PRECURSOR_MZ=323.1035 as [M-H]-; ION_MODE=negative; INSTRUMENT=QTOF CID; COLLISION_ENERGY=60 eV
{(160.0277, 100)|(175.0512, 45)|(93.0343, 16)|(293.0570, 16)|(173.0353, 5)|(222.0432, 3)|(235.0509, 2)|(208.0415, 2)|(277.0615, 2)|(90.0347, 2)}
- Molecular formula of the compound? C18H16N2O4
- Peak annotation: 293.0570 C16H9N2O4-, 175.0512 C9H7N2O2-, 173.0353 C9H5N2O2-, 160.0277 C8H4N2O2-, 93.0343 C6H5O-
- Predicted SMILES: CCOc1ccccc1C(=O)Nc1ccc2c(c1)C(=O)N(C)C2=O
